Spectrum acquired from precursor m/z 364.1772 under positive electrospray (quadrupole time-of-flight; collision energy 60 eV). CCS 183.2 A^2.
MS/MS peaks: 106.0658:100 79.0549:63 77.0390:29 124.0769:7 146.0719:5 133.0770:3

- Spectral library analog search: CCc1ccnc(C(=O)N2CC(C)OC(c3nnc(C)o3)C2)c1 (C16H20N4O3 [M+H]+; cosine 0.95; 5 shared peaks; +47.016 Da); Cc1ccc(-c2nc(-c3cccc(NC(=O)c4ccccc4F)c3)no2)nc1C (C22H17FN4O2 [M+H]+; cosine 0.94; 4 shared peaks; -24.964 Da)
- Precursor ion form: [M+H]+
- Give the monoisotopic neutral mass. 363.1695
- Which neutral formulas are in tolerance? C20H21N5O2 (+1.1 ppm), C18H26N3O3P (-3.5 ppm), C17H27F2NO3S (+5.4 ppm), C16H27ClFN3O3 (-7.1 ppm); 57 CHNOPSFCl formulas within 10 ppm
- Neutral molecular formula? C20H21N5O2
- What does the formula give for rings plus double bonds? 13
- Deduced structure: CCc1cccc(C(=O)N2CCOCC2c2ncnn2-c2ccccc2)n1
- Name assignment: 4-(6-ethylpyridine-2-carbonyl)-3-(1-phenyl-1H-1,2,4-triazol-5-yl)morpholine
